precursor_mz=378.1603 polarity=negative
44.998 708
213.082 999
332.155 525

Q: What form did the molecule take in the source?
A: [M+HCOO]-
Q: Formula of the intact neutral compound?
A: C16H23N5OS
Q: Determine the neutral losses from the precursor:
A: CH2O2 (formic acid from the adduct) to 332.155
Q: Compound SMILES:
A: Cc1ccc(CNn2cnnc2SCC(=O)NC(C)(C)C)cc1
Q: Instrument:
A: Orbitrap ID-X
Q: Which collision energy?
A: NCE 15%
